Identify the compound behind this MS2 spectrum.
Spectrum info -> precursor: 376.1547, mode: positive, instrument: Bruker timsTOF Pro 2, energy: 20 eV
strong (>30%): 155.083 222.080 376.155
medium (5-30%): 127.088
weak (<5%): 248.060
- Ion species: [M+H]+
- what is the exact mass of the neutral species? 375.1462
- Annotated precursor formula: C18H23ClN5O2+
- Identify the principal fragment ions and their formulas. 248.060 C12H11ClN3O+, 222.080 C11H13ClN3+, 155.083 C7H11N2O2+, 127.088 C6H11N2O+
- Formula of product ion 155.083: C7H11N2O2+
- What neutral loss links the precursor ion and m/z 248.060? C6H12N2O
- Molecular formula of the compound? C18H22ClN5O2
- Determine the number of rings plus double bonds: 10
- Contained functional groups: lactam; aniline nitrogen; nitrile; urea; benzene ring; piperazine; aryl chloride
- Candidate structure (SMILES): CC1CCNC(=O)C1NC(=O)N1CCN(c2ccc(C#N)cc2Cl)CC1
- Name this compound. 4-(2-chloro-4-cyanophenyl)-N-(4-methyl-2-oxopiperidin-3-yl)piperazine-1-carboxamide
